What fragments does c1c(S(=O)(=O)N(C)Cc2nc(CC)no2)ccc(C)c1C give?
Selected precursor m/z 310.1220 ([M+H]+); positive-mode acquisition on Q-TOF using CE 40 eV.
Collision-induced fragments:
strong (>30%): 105.0703
medium (5-30%): 169.0325 79.0551 103.0551 77.0394
weak (<5%): 133.0769
